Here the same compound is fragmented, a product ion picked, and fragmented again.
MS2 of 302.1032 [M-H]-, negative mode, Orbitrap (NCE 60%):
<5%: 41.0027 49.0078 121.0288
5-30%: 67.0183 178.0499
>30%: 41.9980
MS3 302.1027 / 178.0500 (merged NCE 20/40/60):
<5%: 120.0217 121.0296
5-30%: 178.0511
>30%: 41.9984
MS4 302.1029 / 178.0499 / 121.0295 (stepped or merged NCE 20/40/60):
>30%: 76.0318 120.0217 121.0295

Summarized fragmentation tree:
C16H16NO5-, minus C7H8O2 gives C9H8NO3-, minus C2H3NO gives C7H5O2-
Formula: C16H17NO5
Smiles: C(=O)(NCCC(O)c1ccco1)c1ccc(C(=O)OC)cc1
